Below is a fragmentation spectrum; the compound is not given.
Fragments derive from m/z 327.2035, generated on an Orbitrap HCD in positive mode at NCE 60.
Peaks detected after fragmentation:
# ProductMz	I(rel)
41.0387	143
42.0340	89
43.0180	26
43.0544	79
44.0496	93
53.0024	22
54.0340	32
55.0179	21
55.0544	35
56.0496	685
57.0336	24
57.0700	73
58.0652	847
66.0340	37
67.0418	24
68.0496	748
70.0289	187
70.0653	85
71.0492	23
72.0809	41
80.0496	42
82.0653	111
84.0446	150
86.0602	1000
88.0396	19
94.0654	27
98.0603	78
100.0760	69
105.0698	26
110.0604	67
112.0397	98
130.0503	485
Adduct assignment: [M+H]+
Assigned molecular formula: C15H26N4O4
Structure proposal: C(C)(C)CC(C)OC(=O)N1CCOC(Cn2cc(CO)nn2)C1
